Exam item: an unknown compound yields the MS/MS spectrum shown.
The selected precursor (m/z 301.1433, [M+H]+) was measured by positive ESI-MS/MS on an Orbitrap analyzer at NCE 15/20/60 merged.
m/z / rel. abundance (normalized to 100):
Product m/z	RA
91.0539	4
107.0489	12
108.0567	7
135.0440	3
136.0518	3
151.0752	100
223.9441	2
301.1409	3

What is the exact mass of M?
300.1362
Loss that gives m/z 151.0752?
C9H10O2
State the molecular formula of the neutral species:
C18H20O4
Annotated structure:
c1cc(OC)ccc1C(=O)CCc1ccc(OC)c(OC)c1
